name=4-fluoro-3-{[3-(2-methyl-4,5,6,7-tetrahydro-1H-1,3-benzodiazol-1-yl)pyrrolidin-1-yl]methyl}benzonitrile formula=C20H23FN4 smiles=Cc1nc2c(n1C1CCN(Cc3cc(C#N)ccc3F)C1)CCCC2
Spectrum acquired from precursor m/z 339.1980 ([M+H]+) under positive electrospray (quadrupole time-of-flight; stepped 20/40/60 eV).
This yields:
m/e: 107.030, 134.041, 137.108, 203.099, 339.200
INTENSITY: 108, 999, 47, 280, 993
ion: C7H4F+, C8H5FN+, C8H13N2+, C12H12FN2+, C20H24FN4+
